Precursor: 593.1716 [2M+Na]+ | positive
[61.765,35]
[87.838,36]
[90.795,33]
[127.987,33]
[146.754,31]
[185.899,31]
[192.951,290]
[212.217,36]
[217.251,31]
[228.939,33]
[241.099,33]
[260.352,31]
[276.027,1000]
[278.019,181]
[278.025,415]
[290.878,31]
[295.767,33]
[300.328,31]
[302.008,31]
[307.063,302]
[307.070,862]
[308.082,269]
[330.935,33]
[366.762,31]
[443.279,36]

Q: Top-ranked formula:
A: C15H12FN3O2
Q: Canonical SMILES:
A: Cc1ccn(CC(=O)Nc2ccccc2F)c(=O)c1C#N
Q: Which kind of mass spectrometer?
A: Bruker timsTOF Pro 2
Q: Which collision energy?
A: 20/40/60 eV combined
Q: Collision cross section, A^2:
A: 273.9
